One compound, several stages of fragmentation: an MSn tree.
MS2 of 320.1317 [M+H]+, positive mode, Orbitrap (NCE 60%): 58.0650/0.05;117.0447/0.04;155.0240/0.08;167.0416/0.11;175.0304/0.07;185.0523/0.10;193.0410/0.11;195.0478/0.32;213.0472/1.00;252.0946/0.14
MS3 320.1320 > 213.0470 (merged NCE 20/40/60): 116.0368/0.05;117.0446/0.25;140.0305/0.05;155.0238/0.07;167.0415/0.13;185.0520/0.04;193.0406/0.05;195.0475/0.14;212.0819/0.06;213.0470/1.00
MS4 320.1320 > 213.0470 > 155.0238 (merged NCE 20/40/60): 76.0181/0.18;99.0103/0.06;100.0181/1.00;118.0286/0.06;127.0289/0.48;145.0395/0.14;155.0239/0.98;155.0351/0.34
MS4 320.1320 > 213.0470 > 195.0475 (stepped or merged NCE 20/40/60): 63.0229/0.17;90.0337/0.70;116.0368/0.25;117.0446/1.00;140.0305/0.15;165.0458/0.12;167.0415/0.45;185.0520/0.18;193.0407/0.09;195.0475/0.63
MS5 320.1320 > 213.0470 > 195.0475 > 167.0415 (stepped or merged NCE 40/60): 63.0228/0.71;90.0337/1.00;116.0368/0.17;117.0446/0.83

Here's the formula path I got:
C15H16F2N5O+ -(C3H10FN3)-> C12H6FN2O+ -(C3H3F)-> C9H3N2O+
Give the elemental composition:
C15H15F2N5O
Assigned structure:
N(C)(CCn1cccn1)C(=O)c1cccc2[nH]c(C(F)F)nc12
